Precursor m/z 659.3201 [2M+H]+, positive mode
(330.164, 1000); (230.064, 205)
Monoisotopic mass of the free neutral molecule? 329.1562. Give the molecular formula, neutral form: C18H23N3OS. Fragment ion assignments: 330.164 C18H24N3OS+, 230.064 C13H12NOS+. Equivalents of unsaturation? 9. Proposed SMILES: N1(C)CCN(C(=O)c2ccc(NCc3ccc(C)s3)cc2)CC1. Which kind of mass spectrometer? Bruker timsTOF Pro 2. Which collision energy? 20 eV. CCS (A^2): 266.1.
